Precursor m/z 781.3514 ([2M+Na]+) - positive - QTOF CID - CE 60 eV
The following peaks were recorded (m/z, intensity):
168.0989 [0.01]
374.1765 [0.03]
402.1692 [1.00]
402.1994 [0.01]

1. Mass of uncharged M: 379.1808
2. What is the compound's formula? C21H22FN5O
